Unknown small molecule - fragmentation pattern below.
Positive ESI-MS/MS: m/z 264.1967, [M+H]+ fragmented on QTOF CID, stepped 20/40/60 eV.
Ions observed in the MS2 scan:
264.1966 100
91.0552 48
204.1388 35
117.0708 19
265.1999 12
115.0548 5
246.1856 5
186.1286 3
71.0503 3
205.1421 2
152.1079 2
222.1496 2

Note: [M+H]+ assumed; M = 264.1967 - 1.0073 = 263.1894 Da.
Exam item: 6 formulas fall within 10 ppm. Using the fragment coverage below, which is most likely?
C9H25N7S +0.8 ppm, 2%
C13H26FNO3 -0.9 ppm, 0%
C16H25NO2 +3.4 ppm, 81%
C11H26ClN5 +6.6 ppm, 27%
C9H22FN7O +9.3 ppm, 33%
Top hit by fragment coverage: C16H25NO2 [+3.4 ppm, RDBE 5]
With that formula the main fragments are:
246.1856 C16H24NO+, loss of water (H2O)
204.1388 C13H18NO+, loss of C3H8O
186.1286 C13H16N+, loss of C3H10O2
117.0708 C9H9+, loss of C7H17NO2
115.0548 C9H7+, loss of C7H19NO2
91.0552 C7H7+, loss of C9H19NO2; benzyl/tropylium
Fragment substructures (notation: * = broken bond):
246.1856 *C(CNC1CC(OC(C)C)C1)Cc1ccccc1
204.1388 *C1CC(NCC(O)Cc2ccccc2)C1
186.1286 *C(CNC1CC(*)C1)Cc1ccccc1
117.0708 *CC(*)Cc1ccccc1
Output: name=(2R)-1-phenyl-3-{[3-(propan-2-yloxy)cyclobutyl]amino}propan-2-ol; formula=C16H25NO2; smiles=CC(C)OC1CC(NCC(O)Cc2ccccc2)C1
